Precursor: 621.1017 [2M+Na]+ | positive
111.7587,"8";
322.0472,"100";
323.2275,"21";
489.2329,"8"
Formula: C14H10ClN5O
Rdbe: 12
Instrument: Bruker timsTOF Pro 2
Collision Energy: 20 eV
Ccs: 239.0
